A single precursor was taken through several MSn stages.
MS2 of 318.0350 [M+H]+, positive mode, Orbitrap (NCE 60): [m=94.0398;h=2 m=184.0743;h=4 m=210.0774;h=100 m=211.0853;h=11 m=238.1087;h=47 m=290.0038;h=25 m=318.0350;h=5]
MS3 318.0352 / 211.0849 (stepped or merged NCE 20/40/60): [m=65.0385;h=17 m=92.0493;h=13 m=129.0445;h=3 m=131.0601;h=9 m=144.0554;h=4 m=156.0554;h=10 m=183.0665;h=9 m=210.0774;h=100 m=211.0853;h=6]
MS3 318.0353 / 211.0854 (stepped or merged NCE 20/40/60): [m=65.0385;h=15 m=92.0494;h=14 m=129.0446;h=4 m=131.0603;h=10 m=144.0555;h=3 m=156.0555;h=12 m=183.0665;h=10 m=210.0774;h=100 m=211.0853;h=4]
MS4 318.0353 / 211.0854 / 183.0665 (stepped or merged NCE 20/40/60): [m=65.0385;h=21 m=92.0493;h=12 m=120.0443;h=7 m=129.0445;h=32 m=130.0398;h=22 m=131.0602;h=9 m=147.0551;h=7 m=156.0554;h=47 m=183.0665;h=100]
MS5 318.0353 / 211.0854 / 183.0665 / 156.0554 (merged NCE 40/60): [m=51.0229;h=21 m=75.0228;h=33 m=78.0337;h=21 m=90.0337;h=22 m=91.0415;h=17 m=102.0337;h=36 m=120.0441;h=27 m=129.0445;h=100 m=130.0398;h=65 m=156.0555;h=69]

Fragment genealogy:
C13H13BrN5+, minus C2H4Br gives C11H9N5+, minus CH2N gives C10H7N4+, minus CHN gives C9H6N3+
What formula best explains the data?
C13H12BrN5
Assigned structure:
CCn1cnc2c(Nc3cccc(Br)c3)ncnc21
What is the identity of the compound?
N-(3-bromophenyl)-9-ethyl-9H-purin-6-amine
